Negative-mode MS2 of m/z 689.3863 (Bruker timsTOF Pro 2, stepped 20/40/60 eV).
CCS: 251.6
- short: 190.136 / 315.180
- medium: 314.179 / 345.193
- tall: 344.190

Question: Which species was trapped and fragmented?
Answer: [2M-H]-
Question: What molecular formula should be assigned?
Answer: C18H24FN5O
Question: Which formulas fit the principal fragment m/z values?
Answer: 344.190 C18H23FN5O-, 314.179 C17H21FN5-
Question: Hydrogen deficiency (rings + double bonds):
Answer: 9
Question: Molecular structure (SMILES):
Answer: n1[nH]c(C2CN(c3cc(CO)c(F)cn3)CC2C2CC2)nc1C(C)C
